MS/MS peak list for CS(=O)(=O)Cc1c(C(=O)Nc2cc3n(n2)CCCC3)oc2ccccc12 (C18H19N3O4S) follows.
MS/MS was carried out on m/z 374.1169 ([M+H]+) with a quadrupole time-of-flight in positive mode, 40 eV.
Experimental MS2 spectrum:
strong (>30%): 176.083 266.129 [C16H16N3O+] 267.137 294.124 [C17H16N3O2+]
medium (5-30%): 131.050 [C9H7O+] 147.045 [C9H7O2+] 149.095 159.045 [C10H7O2+] 164.083 [C8H10N3O+] 174.103 175.040 239.105 250.135 [C16H16N3+] 276.114 [C17H14N3O+] 277.119
weak (<5%): 148.088 [C8H10N3+] 162.067 [C8H8N3O+] 185.072 238.098 [C14H12N3O+] 252.078 [C14H10N3O2+]
CCS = 188.4
